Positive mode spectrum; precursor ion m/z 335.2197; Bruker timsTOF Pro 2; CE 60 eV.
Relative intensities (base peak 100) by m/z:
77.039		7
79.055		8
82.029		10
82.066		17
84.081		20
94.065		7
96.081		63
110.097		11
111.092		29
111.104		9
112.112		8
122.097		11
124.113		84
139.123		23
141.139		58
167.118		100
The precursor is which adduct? [M+H]+. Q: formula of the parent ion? C16H27N6O2+. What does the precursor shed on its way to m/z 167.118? C7H12N4O. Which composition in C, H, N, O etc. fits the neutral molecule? C16H26N6O2. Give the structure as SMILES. CC1CN2CCCC2CN1C(=O)CC1(n2cnnn2)CCOCC1.
